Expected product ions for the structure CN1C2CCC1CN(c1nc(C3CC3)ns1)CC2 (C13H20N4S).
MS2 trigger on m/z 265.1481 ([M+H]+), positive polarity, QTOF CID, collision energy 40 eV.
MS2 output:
{"x": [70.0651, 82.0650, 94.0653, 96.0809, 98.0966, 100.0216, 108.0806, 110.0962, 124.1123, 127.0326, 128.0534, 154.0439, 166.1346, 167.0644, 168.0607, 180.0598, 206.0752, 234.1066, 237.1167, 265.1486], "I": [18, 17, 14, 86, 100, 17, 10, 17, 21, 21, 9, 30, 24, 10, 14, 20, 33, 21, 26, 26], "assignment": ["C4H8N+", "C5H8N+", "C6H8N+", "C6H10N+", "C6H12N+", "", "C7H10N+", "C7H12N+", "C8H14N+", "C5H7N2S+", "", "C6H8N3S+", "", "C8H11N2S+", "C7H10N3S+", "C8H10N3S+", "C10H12N3S+", "C12H16N3S+", "C11H17N4S+", "C13H21N4S+"]}
